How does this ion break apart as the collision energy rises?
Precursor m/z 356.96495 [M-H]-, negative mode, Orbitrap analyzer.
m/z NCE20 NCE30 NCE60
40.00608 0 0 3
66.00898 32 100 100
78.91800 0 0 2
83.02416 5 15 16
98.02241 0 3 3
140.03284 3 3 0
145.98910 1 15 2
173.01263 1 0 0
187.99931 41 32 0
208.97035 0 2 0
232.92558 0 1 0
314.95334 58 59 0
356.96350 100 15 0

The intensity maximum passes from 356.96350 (C11H10BrN4O3S-) at low energy to 66.00898 (C2N3-) at high energy.
Question: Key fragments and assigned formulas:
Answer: 314.95334 C9H8BrN4O2S-, 187.99931 C4H4N4O3S-, 145.98910 C2H2N4O2S-, 66.00898 C2N3-
Question: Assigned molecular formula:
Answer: C11H11BrN4O3S
Question: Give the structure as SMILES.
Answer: CC(=O)Nc1n[nH]c(S(=O)(=O)Cc2ccc(Br)cc2)n1
